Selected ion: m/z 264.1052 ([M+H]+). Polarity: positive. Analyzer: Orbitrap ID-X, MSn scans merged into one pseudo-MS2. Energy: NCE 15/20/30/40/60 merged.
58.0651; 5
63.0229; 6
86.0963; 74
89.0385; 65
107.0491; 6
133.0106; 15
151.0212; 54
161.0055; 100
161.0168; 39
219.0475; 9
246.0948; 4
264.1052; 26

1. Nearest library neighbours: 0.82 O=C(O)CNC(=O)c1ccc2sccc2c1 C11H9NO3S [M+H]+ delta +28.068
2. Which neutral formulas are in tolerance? C14H17NO2S (-0.3 ppm), C12H11F2N5 (-1.2 ppm), C7H17N7S2 (-2.9 ppm), C11H15F2NO4 (+3.8 ppm), C9H17F4NOS (+4.7 ppm); 8 CHNOPSFCl formulas within 5 ppm
3. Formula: C14H17NO2S
4. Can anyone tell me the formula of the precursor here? C14H18NO2S+
5. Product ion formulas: 219.0475 C12H11O2S+; 161.0055 C9H5OS+; 133.0106 C8H5S+; 86.0963 C5H12N+; 58.0651 C3H8N+
6. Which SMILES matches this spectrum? CCN(CC(C)O)C(=O)c1ccc2sccc2c1
